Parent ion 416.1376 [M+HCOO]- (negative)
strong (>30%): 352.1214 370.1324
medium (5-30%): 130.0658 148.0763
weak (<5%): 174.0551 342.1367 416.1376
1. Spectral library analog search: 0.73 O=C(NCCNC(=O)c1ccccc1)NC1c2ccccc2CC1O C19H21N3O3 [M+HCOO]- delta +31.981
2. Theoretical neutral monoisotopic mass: 371.1401
3. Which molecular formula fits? C20H22ClN3O2
4. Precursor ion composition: C21H23ClN3O4-
5. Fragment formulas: 370.1324 C20H21ClN3O2-; 352.1214 C20H19ClN3O-; 342.1367 C19H21ClN3O-; 148.0763 C9H10NO-; 130.0658 C9H8N-
6. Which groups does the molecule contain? alcohol, aniline nitrogen, urea, benzene ring, pyrrolidine, aryl chloride
7. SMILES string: O=C(NC1CCN(c2cccc(Cl)c2)C1)NC1c2ccccc2CC1O
8. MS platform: Bruker timsTOF Pro 2
9. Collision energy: 20 eV
10. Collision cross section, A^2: 206.0
